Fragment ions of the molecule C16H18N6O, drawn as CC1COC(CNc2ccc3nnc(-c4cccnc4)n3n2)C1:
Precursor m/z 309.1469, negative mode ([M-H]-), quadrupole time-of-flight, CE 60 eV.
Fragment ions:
**strong, > 30 %** 196.0640 [C10H6N5-]; 141.0473; 117.0459
**medium, 5–30 %** 169.0527; 168.0613; 168.0560
**weak, ≤ 5 %** 184.0634 [C9H6N5-]; 91.0293
